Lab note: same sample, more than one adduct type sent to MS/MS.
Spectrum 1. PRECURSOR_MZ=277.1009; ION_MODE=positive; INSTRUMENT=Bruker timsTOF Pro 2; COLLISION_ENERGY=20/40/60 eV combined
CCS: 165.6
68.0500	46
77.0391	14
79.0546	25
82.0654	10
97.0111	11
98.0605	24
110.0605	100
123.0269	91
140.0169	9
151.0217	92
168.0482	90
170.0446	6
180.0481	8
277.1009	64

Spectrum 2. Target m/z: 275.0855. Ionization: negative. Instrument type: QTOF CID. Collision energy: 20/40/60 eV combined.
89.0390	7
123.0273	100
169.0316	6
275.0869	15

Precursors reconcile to 276.0936 from 277.1009 as [M+H]+; 276.0928 from 275.0855 as [M-H]-.
- Neutral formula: C14H16N2O2S
- Which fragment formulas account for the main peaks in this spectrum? from the [M-H]- precursor, 123.0273 C7H7S-
- Structure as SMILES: Cc1noc(C)c1CNC(=O)c1sccc1C1CC1
